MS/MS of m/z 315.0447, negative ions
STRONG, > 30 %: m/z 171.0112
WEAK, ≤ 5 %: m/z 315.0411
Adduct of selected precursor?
[M-H]-
Exact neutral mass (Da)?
316.0518
Candidate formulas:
C15H12N2O4S (+0.6 ppm), C13H14F2N2OS2 (+1.3 ppm), C23H8O2 (-1.4 ppm), C10H12F4N2O3S (+4.7 ppm); 43 CHNOPSFCl formulas within 5 ppm
Predicted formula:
C15H12N2O4S
SMILES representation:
Cc1ccc(S(=O)(=O)Nc2nc3ccccc3c(=O)o2)cc1
MS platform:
Orbitrap ID-X
Which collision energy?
NCE 30%
